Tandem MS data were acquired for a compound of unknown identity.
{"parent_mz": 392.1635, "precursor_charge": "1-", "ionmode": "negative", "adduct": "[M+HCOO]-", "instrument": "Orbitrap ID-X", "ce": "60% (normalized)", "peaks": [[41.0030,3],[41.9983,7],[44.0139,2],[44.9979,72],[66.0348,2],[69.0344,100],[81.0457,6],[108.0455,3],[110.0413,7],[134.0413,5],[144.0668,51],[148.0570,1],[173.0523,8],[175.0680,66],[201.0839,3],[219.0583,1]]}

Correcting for [M+HCOO]-, the parent compound comes out at 392.1635 - 44.9982 = 347.1653 Da.
Exam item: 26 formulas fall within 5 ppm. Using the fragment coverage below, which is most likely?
C11H22FN9OS +0.3 ppm, 97%
C18H22FN3O3 +2.2 ppm, 100%
C16H24F3N3S +2.9 ppm, 96%
C18H22FN3O3 is favoured by the fragmentation data (+2.2 ppm; RDBE 9).
Peak-by-peak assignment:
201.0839 C12H10FN2-, loss of C7H13NO5
175.0680 C10H8FN2-, loss of C9H15NO5
173.0523 C10H6FN2-, loss of C9H17NO5
144.0668 C6H10NO3-, loss of C13H13FN2O2
81.0457 C4H5N2-, loss of C15H18FNO5
69.0344 C4H5O-, loss of C15H18FN3O4
41.9983 CNO-, loss of C18H23FN2O4; cyanate
Putative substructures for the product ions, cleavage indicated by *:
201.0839 *C(C)c1cnn(-c2ccc(F)cc2)c1C
175.0680 *c1cnn(-c2ccc(F)cc2)c1C
173.0523 *c1cnn(-c2ccc(F)cc2)c1C
144.0668 *NC(=O)C1(O)CCOCC1
Annotation: Cc1c(C(C)NC(=O)C2(O)CCOCC2)cnn1-c1ccc(F)cc1, C18H22FN3O3
